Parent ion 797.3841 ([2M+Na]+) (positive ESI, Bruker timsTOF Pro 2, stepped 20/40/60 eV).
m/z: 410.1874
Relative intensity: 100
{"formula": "C21H29N3O2S", "precursor_ion": "C42H58N6NaO4S2+", "fragments": "410.1874 C21H29N3NaO2S+"}
